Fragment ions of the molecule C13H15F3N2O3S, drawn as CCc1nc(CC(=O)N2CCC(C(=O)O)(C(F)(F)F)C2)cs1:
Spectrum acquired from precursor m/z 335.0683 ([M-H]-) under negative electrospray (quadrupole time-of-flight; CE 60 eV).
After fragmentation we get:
68.9806 782
68.9976 572
70.9961 474
95.9915 1000
96.9750 903
98.0416 363
104.0144 150
105.0161 151
107.9918 207
116.0506 484
120.0011 154
147.0148 378
148.0236 305
150.0346 200
152.0179 168
154.0326 332
162.0371 585
175.0110 221
176.0174 495
197.0733 154
